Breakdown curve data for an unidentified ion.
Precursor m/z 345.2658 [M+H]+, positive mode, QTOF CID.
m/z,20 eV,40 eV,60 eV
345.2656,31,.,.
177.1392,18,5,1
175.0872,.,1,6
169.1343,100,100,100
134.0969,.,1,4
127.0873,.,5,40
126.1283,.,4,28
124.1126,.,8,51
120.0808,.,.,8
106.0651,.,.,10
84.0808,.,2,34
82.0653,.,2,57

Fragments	177.1392 C11H17N2+; 169.1343 C9H17N2O+; 127.0873 C6H11N2O+; 126.1283 C8H16N+; 124.1126 C8H14N+; 84.0808 C5H10N+; 82.0653 C5H8N+
Formula	C20H32N4O
Smiles	CCCN1CCC(CNC(=O)N2CCCN(c3ccccc3)CC2)C1
